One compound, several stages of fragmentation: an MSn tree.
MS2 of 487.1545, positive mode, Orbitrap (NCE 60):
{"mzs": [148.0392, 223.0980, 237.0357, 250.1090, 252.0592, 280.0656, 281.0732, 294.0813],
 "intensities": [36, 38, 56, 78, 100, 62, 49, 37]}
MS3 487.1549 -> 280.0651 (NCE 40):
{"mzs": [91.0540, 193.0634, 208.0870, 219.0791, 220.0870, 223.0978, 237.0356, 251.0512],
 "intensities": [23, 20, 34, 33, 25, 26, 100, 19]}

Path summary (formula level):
C25H23N6O3S+ -(C11H13NO3)-> C14H10N5S+
Question: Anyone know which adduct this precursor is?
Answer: [M+H]+
Question: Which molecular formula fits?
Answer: C25H22N6O3S
Question: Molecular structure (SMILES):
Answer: CCOC(=O)c1ccccc1NC(=O)CSc1nnc2c3cc(-c4ccc(C)cc4)nn3ccn12
